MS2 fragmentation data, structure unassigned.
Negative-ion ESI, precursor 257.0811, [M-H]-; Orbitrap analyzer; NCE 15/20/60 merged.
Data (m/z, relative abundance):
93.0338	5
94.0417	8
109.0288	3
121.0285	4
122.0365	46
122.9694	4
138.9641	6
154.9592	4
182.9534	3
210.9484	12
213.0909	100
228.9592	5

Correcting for [M-H]-, the parent compound comes out at 257.0811 + 1.0073 = 258.0884 Da.
5 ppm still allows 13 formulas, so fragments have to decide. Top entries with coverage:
C15H14O4 -3.2 ppm, 83%
C6H16FN4O4P -3.7 ppm, 79%
C7H16ClFN4O3 -4.3 ppm, 77%
C15H14O4 (-3.2 ppm, RDBE 9) gives the best fit to the product ions.
With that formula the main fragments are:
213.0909 C14H13O2-, loss of carbon dioxide (CO2)
122.0365 C7H6O2-, loss of C8H7O2
121.0285 C7H5O2-, loss of C8H8O2
94.0417 C6H6O-, loss of C9H7O3
93.0338 C6H5O-, loss of C9H8O3
Portions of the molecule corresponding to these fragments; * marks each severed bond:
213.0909 *Cc1ccc(OCc2ccccc2)c(O)c1
94.0417 *c1ccc(*)c(O)c1
93.0338 *c1ccc(*)c(O)c1
The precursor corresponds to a C15H14O4 species with structure O=C(O)Cc1ccc(OCc2ccccc2)c(O)c1.
